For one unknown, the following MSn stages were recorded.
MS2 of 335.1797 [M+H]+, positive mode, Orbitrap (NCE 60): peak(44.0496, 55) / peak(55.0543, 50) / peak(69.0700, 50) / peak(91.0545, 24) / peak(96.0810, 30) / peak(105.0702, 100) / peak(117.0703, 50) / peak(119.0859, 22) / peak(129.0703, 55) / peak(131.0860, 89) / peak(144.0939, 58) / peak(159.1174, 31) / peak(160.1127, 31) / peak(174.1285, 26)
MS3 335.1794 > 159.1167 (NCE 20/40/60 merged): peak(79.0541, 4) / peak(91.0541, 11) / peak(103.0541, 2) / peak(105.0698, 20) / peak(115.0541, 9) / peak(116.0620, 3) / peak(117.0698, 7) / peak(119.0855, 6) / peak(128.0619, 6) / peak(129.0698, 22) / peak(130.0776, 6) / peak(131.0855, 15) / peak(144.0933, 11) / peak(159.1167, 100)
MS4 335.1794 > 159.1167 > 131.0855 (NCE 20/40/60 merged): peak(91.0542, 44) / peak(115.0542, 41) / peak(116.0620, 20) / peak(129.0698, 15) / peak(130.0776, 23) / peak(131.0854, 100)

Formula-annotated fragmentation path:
C18H27N2O2S+ -(C6H12N2O2S)-> C12H15+ -(C2H4)-> C10H11+
FORMULA: C18H26N2O2S
SMILES: Cc1ccccc1C1CC(C)N(S(=O)(=O)CC(C)(C)CC#N)C1
